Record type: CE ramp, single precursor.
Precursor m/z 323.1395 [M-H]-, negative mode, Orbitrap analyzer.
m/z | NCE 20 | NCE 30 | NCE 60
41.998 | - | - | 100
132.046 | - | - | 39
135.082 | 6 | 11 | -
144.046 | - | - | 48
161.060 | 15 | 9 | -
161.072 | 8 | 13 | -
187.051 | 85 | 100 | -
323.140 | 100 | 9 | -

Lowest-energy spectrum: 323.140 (C19H19N2O3-) on top. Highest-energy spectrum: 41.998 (CNO-) on top.
1. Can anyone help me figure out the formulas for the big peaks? 187.051 C10H7N2O2-, 161.072 C9H9N2O-, 161.060 C10H9O2-, 144.046 C9H6NO-, 135.082 C9H11O-, 132.046 C8H6NO-, 41.998 CNO-
2. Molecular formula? C19H20N2O3
3. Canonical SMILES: COc1cc(CC(=O)Nc2cccc3c2CCNC3=O)ccc1C
